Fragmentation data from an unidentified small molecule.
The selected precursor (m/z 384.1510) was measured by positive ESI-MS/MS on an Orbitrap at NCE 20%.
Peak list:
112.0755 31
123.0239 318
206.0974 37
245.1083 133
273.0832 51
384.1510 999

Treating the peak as [M+H]+ leaves a neutral of 384.1510 - 1.0073 = 383.1437 Da.
formula_candidates=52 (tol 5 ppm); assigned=C21H19F2N3O2; error=-2.1 ppm; rdbe=13
Proposed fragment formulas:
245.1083 C14H14FN2O+, loss of C7H6FNO
206.0974 C12H13FNO+, loss of C9H7FN2O
123.0239 C7H4FO+, loss of C14H16FN3O
112.0755 C6H10NO+, loss of C15H10F2N2O
Substructures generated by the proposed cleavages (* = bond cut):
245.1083 *CCCC(C*)c1nnc(Cc2ccc(F)cc2)o1
206.0974 *C1CCCN(C(=O)c2ccc(F)cc2)C1
123.0239 *C(=O)c1ccc(F)cc1
112.0755 *C(=O)N1CCCC(*)C1
Compound: c1cc(F)ccc1Cc1nnc(C2CCCN(C(=O)c3ccc(F)cc3)C2)o1; Formula: C21H19F2N3O2
